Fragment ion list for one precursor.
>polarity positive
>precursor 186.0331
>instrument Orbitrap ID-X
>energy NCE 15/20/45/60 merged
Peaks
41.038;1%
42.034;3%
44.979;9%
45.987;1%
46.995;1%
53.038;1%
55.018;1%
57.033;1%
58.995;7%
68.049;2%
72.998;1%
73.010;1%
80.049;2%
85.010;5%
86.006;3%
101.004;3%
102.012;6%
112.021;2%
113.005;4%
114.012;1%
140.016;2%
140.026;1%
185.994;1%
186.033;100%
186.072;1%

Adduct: [M+H]+
Formula: C6H7N3O2S
Smiles: O=C(O)C1CSc2cnnn2C1
